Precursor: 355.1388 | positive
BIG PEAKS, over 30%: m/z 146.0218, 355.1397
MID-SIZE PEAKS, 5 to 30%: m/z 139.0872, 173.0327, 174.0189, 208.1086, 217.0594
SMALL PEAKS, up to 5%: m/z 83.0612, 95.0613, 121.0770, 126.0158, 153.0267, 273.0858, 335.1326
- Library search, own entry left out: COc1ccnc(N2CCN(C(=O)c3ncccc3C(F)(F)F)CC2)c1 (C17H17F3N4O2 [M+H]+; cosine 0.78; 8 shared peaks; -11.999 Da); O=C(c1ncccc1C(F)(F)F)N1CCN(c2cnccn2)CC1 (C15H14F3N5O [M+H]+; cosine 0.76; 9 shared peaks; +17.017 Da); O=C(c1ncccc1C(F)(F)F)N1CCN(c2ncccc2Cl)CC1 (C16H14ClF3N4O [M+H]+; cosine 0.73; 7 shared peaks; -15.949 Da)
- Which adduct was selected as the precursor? [M+H]+
- Candidate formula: C16H17F3N4O2
- Peak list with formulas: 273.0858 C12H12F3N2O2+; 217.0594 C9H8F3N2O+; 208.1086 C10H14N3O2+; 173.0327 C7H4F3N2+; 146.0218 C6H3F3N+
- Structure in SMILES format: Cc1cnn(CC2CN(C(=O)c3ncccc3C(F)(F)F)CCO2)c1
- Instrument: Bruker timsTOF Pro 2
- Collision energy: 20/40/60 eV combined
- CCS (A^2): 172.5
